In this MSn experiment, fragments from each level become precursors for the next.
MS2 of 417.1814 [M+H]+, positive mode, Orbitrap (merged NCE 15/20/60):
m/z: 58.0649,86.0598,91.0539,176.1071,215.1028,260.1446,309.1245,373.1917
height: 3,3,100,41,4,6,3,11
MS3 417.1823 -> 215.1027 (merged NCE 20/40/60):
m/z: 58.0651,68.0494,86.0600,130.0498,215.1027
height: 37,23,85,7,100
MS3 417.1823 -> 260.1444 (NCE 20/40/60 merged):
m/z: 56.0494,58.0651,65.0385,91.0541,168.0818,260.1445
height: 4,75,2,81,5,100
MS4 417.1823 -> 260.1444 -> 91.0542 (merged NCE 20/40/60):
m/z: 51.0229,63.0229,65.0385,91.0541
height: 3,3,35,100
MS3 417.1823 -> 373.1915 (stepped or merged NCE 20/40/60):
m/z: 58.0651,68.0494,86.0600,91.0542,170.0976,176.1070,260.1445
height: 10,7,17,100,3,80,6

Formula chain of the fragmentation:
C22H26FN2O5+ -(C13H11FO)-> C9H15N2O4+
C22H26FN2O5+ -(CO2)-> C21H26FN2O3+
1. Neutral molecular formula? C22H25FN2O5
2. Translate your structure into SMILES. CN(CCOc1ccccc1F)C(=O)C1CC(O)CN1C(=O)OCc1ccccc1
